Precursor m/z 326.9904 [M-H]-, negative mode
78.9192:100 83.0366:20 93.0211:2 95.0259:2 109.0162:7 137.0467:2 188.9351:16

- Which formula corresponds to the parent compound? C11H10BrFN4O2
- Functional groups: amide, benzene ring, aryl fluoride, aryl bromide
- Predicted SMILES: CC(Oc1ccc(F)cc1Br)C(=O)Nc1nnc[nH]1
- Instrument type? Bruker timsTOF Pro 2
- Energy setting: 60 eV
- CCS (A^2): 162.5
